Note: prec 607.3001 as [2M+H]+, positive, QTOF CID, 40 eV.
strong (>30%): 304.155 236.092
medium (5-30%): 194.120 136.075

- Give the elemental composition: C17H21NO4
- Identify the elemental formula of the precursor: C34H43N2O8+
- Molecular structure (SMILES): COc1ccc(N2CC(C(=O)OC(C)C3CC3)CC2=O)cc1
